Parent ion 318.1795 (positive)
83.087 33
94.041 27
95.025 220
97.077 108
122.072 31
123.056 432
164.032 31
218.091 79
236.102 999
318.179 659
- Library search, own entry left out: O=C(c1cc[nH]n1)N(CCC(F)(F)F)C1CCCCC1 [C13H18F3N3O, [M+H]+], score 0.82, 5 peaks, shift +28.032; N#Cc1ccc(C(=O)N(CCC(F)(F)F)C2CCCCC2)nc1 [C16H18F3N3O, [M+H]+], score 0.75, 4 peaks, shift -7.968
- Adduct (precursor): [M+H]+
- Anyone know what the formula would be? C15H22F3N3O
- Composition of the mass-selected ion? C15H23F3N3O+
- Product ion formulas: 236.102 C9H13F3N3O+, 218.091 C9H11F3N3+, 123.056 C6H7N2O+, 97.077 C5H9N2+, 95.025 C4H3N2O+
- Neutral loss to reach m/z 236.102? C6H10
- Connectivity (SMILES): CCn1cc(C(=O)N(CCC(F)(F)F)C2CCCCC2)cn1
- MS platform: Bruker timsTOF Pro 2
- CE: stepped 20/40/60 eV
- Collision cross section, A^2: 171.9
